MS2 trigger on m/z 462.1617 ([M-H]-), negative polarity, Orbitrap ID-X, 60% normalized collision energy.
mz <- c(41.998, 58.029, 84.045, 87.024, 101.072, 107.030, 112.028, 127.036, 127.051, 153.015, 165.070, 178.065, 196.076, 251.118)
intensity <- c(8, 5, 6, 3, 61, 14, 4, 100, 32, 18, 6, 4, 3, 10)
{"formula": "C26H23F2N3O3", "smiles": "Fc1cc(F)cc(CC(=O)NC(C)C(=O)NC2C(=O)N(C)c3ccccc3-c3ccccc32)c1"}
